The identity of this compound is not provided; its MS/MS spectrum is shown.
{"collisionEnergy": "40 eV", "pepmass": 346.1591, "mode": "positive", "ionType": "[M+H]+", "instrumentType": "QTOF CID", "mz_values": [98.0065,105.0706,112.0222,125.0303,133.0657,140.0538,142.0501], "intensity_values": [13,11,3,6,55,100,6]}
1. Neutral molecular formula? C18H23N3O2S
2. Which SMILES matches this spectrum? CCC(C)(NC(=O)CNC(=O)c1cc(C)cc(C)c1)c1nccs1
